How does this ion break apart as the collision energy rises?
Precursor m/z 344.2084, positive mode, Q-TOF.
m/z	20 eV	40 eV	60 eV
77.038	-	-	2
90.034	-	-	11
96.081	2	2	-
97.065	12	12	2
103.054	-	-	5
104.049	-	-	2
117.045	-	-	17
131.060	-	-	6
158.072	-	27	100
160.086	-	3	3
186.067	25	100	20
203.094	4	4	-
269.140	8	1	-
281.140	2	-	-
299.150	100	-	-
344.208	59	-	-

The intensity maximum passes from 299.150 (C16H19N4O2+) at low energy to 158.072 (C9H8N3+) at high energy.
What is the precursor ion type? [M+H]+. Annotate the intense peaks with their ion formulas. 299.150 C16H19N4O2+, 186.067 C10H8N3O+, 158.072 C9H8N3+, 97.065 C6H9O+, 90.034 C6H4N+. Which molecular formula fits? C18H25N5O2. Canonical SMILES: Cc1nc(-c2cccc(C(=O)NCC3(N(C)C)CCOCC3)c2)n[nH]1.
